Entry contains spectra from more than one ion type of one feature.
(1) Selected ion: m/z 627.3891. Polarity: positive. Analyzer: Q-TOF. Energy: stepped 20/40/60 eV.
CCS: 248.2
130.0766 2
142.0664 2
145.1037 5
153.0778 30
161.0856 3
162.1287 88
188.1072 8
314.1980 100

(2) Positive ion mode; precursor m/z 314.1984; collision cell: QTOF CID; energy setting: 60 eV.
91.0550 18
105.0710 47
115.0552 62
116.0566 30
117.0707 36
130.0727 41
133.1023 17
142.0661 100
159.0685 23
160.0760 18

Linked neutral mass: 313.1909 from 627.3891 as [2M+H]+; 313.1911 from 314.1984 as [M+H]+
formula	C17H23N5O
fragments	from the [2M+H]+ precursor, 162.1287 C11H16N+; 153.0778 C6H9N4O+; 145.1037 C11H13+
smiles	CCc1ccc2c(c1)CCN(C(=O)NCc1cn(CC)nn1)C2
